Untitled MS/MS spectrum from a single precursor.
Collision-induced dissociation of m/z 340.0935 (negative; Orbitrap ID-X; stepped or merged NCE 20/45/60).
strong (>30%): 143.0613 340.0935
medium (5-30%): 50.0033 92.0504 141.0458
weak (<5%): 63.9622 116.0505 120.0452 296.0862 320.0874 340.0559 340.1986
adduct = [M-H]-
formula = C15H17F2N3O2S
smiles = O=S(=O)(NC1CCC(F)(F)CC1)c1cnn(-c2ccccc2)c1
